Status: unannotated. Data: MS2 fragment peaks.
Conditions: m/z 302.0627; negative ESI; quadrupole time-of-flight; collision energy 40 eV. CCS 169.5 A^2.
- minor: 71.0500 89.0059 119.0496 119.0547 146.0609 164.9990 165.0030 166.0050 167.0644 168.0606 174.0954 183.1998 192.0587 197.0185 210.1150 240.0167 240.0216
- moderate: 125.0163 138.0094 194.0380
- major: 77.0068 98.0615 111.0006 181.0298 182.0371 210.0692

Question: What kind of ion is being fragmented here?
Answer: [M-H]-
Question: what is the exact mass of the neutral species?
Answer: 303.0696
Question: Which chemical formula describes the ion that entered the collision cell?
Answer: C13H17ClNO3S-
Question: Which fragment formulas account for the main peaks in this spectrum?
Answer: 210.0692 C11H13ClNO-; 194.0380 C10H9ClNO-; 182.0371 C9H9ClNO-; 125.0163 C7H6Cl-; 111.0006 C6H4Cl-; 98.0615 C5H8NO-; 77.0068 C2H5OS-
Question: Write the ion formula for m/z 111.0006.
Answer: C6H4Cl-
Question: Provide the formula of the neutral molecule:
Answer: C13H18ClNO3S
Question: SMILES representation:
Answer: CCC(NC(=O)CS(=O)CCO)c1ccc(Cl)cc1
